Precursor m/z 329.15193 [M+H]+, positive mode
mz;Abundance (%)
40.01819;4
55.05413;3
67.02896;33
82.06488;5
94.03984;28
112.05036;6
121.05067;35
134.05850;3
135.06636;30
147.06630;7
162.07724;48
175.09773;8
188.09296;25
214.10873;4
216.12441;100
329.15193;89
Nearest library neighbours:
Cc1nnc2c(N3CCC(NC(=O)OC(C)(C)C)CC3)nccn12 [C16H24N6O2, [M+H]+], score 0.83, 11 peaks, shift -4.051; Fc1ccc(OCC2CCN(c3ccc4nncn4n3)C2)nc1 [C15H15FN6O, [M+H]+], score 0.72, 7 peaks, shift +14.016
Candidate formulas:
C9H25N6O3PS (0.0 ppm), C16H17FN6O (-0.4 ppm), C15H27ClF2OS (+2.2 ppm); 26 CHNOPSFCl formulas within 5 ppm
Determine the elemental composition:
C16H17FN6O
Structure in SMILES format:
Cc1nnc2c(N3CCC(COc4ccc(F)cn4)C3)nccn12
Instrument:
Orbitrap ID-X, MSn scans merged into one pseudo-MS2
Energy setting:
stepped or merged NCE 20/30/40/45/60
